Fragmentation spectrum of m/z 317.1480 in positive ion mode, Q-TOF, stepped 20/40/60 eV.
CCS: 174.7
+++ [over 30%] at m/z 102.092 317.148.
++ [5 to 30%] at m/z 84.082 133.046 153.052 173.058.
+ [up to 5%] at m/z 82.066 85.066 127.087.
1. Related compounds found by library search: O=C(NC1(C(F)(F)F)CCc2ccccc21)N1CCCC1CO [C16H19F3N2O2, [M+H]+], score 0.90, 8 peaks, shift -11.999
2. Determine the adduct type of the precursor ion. [M+H]+
3. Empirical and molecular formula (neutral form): C15H19F3N2O2
4. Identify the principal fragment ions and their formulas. 173.058 C9H8F3+; 102.092 C5H12NO+; 84.082 C5H10N+
5. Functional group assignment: alcohol; urea; benzene ring; pyrrolidine; trifluoromethyl
6. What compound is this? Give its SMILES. C(O)C1CCCN1C(=O)NC(C)c1ccc(C(F)(F)F)cc1
